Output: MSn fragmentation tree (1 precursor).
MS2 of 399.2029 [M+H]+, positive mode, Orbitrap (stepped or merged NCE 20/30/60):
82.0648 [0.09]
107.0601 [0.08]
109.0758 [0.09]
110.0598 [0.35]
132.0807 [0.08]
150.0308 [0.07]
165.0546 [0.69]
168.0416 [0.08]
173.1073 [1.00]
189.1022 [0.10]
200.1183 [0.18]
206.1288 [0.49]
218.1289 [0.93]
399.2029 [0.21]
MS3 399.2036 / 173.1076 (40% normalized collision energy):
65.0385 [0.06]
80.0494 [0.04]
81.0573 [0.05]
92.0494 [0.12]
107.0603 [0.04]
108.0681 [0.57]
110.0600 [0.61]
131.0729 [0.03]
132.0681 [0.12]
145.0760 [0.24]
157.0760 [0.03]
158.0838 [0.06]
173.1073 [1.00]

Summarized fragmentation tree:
C21H27N4O4+, minus C10H14N2O4 gives C11H13N2+
- So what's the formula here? C21H26N4O4
- Molecular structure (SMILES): C1CC(C(N)=O)CCN1c1ncccc1CNC(=O)c1c(OC)cccc1OC
